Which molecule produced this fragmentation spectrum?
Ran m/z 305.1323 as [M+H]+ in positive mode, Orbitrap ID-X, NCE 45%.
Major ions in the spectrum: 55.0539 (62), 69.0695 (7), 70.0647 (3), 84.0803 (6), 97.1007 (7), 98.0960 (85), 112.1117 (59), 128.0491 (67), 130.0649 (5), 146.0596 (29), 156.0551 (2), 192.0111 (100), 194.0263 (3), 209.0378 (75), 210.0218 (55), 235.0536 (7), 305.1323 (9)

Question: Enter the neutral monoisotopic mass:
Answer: 304.1245
Question: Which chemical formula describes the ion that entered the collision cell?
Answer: C16H21N2O2S+
Question: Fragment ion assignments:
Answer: 209.0378 C9H9N2O2S+, 192.0111 C9H6NO2S+, 98.0960 C6H12N+
Question: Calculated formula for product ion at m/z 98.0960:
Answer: C6H12N+
Question: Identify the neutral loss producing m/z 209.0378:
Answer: C7H12
Question: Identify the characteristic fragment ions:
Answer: 84.0803 = tetrahydropyridinium (piperidine type)
Question: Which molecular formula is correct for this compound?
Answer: C16H20N2O2S
Question: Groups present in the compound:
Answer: sulfonamide, benzene ring, pyridine, piperidine
Question: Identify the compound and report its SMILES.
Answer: CC1CCCC(C)N1S(=O)(=O)c1cccc2cccnc12
